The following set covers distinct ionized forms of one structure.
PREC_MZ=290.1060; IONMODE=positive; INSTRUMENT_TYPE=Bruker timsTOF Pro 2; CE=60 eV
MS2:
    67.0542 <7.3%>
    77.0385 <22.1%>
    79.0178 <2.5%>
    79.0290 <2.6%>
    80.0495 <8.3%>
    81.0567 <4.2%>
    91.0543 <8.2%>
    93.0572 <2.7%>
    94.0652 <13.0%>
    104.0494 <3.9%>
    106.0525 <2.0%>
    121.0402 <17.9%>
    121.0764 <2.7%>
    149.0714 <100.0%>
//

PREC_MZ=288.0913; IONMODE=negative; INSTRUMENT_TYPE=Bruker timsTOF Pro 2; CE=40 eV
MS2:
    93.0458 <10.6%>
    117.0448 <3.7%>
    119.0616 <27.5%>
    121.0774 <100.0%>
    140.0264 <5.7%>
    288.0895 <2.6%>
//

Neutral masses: 289.0987 from 290.1060 as [M+H]+; 289.0986 from 288.0913 as [M-H]-.
Identify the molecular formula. C15H16ClN3O
Major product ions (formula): from the [M+H]+ precursor, 149.0714 C8H9N2O+; 121.0402 C6H5N2O+; 104.0494 C7H6N+; 91.0543 C7H7+; 77.0385 C6H5+
Which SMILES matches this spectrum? Cc1ccc(NC(=O)c2[nH]nc3c2CCCC3)cc1Cl
